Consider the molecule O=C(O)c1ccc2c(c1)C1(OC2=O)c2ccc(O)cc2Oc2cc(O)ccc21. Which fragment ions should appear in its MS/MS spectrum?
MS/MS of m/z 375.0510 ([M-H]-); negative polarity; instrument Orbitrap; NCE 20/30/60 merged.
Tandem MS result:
331.060 (100) <C20H11O5->
287.070 (75) <C19H11O3->
330.052 (49) <C20H10O5->
375.050 (27) <C21H11O7->
285.055 (24) <C19H9O3->
286.063 (20) <C19H10O3->
329.044 (14) <C20H9O5->
245.060 (4)
259.075 (3) <C18H11O2->
258.067 (2) <C18H10O2->
243.081 (2) <C18H11O->
